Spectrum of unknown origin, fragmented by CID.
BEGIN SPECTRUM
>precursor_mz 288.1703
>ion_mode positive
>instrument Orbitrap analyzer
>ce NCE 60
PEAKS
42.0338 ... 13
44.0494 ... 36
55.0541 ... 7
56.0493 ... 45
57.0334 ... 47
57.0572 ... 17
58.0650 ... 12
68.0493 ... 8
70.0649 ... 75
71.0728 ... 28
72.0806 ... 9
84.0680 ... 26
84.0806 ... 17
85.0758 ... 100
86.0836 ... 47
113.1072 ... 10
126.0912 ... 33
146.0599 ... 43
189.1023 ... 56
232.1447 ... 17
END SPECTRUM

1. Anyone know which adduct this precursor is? [M+H]+
2. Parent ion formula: C16H22N3O2+
3. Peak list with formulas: 189.1023 C11H13N2O+, 86.0836 C4H10N2+, 85.0758 C4H9N2+, 70.0649 C4H8N+, 57.0334 C3H5O+
4. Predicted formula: C16H21N3O2
5. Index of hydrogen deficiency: 8
6. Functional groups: amide; tertiary amine; nitrile; benzene ring; piperazine
7. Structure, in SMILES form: CCC(=O)N1CCN(CCOc2ccccc2C#N)CC1
